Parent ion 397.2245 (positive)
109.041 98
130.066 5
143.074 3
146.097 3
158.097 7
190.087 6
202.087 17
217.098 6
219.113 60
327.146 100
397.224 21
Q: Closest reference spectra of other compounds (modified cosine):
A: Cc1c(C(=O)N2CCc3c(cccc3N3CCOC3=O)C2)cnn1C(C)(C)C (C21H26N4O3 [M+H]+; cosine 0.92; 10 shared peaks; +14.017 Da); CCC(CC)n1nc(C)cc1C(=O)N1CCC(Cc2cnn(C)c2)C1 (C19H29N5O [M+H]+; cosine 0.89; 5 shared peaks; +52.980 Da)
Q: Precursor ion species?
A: [M+H]+
Q: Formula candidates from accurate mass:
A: C19H29FN4O4 (-0.2 ppm), C22H28N4O3 (+2.7 ppm), C12H26F6N8 (-3.1 ppm), C20H25FN8 (-3.5 ppm), C17H28F4N4O2 (+6.0 ppm); 63 CHNOPSFCl formulas within 10 ppm
Q: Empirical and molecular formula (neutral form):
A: C22H28N4O3
Q: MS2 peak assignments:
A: 327.146 C17H19N4O3+, 219.113 C12H15N2O2+, 202.087 C12H12NO2+, 158.097 C11H12N+, 109.041 C5H5N2O+
Q: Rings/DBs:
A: 11
Q: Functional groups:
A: amide; carbamate; benzene ring; pyrazole
Q: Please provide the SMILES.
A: CCC(CC)n1nc(C)cc1C(=O)N1CCc2c(cccc2N2CCOC2=O)C1
Q: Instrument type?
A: Bruker timsTOF Pro 2
Q: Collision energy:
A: stepped 20/40/60 eV
Q: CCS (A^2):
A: 193.8
